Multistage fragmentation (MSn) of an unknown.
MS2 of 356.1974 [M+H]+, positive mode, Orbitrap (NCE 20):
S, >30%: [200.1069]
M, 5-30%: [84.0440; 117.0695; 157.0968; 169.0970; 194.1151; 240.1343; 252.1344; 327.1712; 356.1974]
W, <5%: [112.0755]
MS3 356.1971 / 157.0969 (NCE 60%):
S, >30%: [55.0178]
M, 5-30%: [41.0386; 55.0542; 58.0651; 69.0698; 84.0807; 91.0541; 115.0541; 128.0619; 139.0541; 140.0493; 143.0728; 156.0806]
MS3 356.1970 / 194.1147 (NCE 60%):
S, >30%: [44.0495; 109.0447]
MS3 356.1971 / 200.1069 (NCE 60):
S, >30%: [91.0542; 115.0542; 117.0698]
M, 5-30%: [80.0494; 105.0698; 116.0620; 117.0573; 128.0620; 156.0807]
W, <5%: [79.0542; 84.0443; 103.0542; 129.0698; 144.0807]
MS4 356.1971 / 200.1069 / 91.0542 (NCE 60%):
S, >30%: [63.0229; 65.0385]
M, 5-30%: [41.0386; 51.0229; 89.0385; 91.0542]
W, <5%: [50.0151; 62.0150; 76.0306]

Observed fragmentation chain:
C20H26N3O3+, minus C13H13NO gives C7H13N2O2+
C20H26N3O3+, minus C7H12N2O2 gives C13H14NO+, minus C6H7NO gives C7H7+
formula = C20H25N3O3
smiles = C1(C)(C(=O)NC2CC(=O)N(C3CC3c3ccccc3)C2)CCC(=O)NC1
